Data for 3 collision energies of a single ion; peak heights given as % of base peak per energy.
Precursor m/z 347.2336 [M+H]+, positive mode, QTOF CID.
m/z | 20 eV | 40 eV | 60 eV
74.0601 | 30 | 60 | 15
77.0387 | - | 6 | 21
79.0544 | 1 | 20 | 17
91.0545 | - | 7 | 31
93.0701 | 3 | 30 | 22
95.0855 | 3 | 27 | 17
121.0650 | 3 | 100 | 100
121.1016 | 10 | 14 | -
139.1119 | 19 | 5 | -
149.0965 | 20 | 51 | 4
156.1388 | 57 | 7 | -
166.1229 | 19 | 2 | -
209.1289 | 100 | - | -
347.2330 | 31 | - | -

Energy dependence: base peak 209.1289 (C11H17N2O2+) at low CE -> 121.0650 (C8H9O+) at high CE.
FRAGMENTS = 209.1289 C11H17N2O2+; 166.1229 C10H16NO+; 156.1388 C9H18NO+; 149.0965 C10H13O+; 139.1119 C9H15O+; 121.1016 C9H13+; 121.0650 C8H9O+; 95.0855 C7H11+
FORMULA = C20H30N2O3
SMILES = COc1cccc(CC(C)NC(=O)NC2CCOC3(CCCC3)C2)c1
